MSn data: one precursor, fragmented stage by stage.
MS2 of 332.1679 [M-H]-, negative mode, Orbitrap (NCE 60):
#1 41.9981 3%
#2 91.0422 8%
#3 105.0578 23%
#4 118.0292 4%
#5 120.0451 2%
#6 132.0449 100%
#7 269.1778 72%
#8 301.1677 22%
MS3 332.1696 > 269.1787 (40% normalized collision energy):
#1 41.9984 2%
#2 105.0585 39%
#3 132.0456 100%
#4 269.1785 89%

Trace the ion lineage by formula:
C19H26NO2S- -(CH3OS)-> C18H23NO-
{"formula": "C19H27NO2S", "smiles": "C[S+]([O-])Cc1cccc(NC(=O)C2CCC3CCCCC3C2)c1"}
